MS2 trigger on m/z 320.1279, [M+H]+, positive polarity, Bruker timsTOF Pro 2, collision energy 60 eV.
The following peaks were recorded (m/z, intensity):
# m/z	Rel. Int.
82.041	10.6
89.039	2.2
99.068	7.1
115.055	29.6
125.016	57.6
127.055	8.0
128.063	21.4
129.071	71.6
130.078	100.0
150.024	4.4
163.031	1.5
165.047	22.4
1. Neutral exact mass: 319.1200
2. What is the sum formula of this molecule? C15H18ClN5O
3. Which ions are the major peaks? 130.078 C10H10+; 129.071 C10H9+; 125.016 C7H6Cl+
4. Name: 1-({1-[(1S)-7-chloro-1,2,3,4-tetrahydronaphthalen-1-yl]-1H-1,2,3-triazol-4-yl}methyl)-3-methylurea
5. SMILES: O=C(NC)NCc1cn(C2CCCc3ccc(Cl)cc32)nn1
